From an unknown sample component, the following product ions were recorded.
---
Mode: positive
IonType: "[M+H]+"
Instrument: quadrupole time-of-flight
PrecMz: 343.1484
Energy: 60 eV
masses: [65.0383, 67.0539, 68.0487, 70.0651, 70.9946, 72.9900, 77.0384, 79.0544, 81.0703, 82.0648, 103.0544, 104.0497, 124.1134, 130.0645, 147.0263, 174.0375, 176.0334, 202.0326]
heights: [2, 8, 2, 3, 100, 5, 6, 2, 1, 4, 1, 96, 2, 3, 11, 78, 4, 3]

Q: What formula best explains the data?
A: C19H22N2O2S
Q: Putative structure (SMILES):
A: O=C(Cc1csc(-c2ccccc2)n1)N(CC1CC(O)C1)C1CC1
